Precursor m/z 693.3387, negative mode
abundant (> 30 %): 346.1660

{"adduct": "[2M-H]-", "neutral_mass": "347.1733", "formula": "C19H25NO5", "fragments": "346.1660 C19H24NO5-", "rdbe": "8", "instrument": "Bruker timsTOF Pro 2", "collision_energy": "20 eV", "ccs": "258.3"}
